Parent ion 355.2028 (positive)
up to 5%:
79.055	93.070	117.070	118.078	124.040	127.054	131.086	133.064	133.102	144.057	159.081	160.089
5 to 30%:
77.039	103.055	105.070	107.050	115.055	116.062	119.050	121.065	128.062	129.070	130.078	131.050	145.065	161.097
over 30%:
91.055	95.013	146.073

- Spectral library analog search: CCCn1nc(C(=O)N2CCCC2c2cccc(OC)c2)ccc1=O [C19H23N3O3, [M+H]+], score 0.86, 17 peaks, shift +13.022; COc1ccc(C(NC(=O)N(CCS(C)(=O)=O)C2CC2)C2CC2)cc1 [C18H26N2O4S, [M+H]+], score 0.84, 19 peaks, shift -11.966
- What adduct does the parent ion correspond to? [M+H]+
- Give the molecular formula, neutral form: C21H26N2O3
- Formula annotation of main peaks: 146.073 C10H10O+, 131.050 C9H7O+, 121.065 C8H9O+, 95.013 C5H3O2+, 91.055 C7H7+
- Translate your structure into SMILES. COc1cccc2c1CCC(NC1CCN(C(=O)c3ccoc3)CC1)C2
- Instrument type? Bruker timsTOF Pro 2
- CE: 60 eV
- CCS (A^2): 181.9
